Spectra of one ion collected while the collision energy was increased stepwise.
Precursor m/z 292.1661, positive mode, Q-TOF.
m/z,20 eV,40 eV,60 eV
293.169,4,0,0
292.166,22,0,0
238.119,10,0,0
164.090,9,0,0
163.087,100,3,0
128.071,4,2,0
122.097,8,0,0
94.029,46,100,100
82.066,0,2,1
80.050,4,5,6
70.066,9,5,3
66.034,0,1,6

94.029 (C5H4NO+) becomes the base peak at high energy, while 163.087 (C9H11N2O+) holds that role at low energy.
1. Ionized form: [M+H]+
2. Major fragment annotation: 163.087 C9H11N2O+; 94.029 C5H4NO+
3. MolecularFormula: C15H21N3O3
4. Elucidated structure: O=C(O)CN(CC1CC1)C1CC(NC(=O)c2ccc[nH]2)C1
